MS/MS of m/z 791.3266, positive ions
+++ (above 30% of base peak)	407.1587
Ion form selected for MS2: [2M+Na]+. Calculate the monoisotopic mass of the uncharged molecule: 384.1685. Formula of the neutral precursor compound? C21H24N2O5. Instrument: Bruker timsTOF Pro 2. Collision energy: 20/40/60 eV combined. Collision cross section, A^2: 268.6.
